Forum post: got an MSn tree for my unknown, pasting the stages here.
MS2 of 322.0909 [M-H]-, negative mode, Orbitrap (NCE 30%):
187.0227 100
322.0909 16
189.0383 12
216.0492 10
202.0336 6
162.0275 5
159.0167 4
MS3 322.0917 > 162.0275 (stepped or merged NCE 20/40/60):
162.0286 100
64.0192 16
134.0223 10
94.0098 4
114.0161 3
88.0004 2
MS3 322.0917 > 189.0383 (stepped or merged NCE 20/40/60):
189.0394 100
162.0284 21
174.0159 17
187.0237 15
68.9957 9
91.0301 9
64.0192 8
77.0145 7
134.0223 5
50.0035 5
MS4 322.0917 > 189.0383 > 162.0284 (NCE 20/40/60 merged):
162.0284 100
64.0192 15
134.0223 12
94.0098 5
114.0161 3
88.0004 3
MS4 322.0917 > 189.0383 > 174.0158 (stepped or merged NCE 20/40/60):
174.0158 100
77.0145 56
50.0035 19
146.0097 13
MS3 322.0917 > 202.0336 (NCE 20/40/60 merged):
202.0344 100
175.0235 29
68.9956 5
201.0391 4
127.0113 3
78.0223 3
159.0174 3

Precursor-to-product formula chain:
C14H11F3N5O- -(C8H7NO)-> C6H4F3N4- -(CHN)-> C5H3F3N3-
C14H11F3N5O- -(C8H7NO)-> C6H4F3N4- -(CH3)-> C5HF3N4-
C14H11F3N5O- -(C8H8O)-> C6H3F3N5-
Proposed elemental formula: C14H12F3N5O. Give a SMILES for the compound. OC(CNc1ccc2nnc(C(F)(F)F)n2n1)c1ccccc1.
